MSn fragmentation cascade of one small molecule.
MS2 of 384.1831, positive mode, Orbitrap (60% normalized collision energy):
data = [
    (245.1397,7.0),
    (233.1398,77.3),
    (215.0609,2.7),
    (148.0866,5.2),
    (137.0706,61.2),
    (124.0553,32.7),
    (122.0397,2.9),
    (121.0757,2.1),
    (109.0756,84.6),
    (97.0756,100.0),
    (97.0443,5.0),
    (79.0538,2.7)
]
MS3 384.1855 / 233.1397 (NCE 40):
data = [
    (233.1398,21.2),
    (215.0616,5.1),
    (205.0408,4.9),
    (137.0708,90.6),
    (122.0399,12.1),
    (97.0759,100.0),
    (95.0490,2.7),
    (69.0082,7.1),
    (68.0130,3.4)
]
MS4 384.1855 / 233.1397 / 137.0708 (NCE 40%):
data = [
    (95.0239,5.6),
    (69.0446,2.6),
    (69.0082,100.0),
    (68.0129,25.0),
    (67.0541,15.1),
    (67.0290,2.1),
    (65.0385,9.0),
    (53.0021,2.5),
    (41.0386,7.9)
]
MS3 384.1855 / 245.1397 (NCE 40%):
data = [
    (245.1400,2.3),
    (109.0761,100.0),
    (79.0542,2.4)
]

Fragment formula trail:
C20H23FN5O2+, minus C8H6FNO gives C12H17N4O+, minus C5H8N2 gives C7H9N2O+
C20H23FN5O2+, minus C7H6FNO gives C13H17N4O+
Q: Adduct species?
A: [M+H]+
Q: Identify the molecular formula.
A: C20H22FN5O2
Q: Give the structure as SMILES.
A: CCCc1cc(=O)n(CC(=O)Nc2cccc(F)c2)c(-n2nc(C)cc2C)n1
